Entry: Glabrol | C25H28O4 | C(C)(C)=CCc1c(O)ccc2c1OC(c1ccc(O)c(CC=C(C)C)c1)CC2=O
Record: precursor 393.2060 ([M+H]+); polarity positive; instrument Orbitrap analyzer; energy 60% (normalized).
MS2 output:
big peaks (above 30% of base peak): 149.0231 / 167.0337 | mid-size peaks (5-30%): 65.0382 / 93.0331 / 121.0281 / 131.0124 / 151.0387 | small peaks (below 5%): 195.0803 / 203.0702
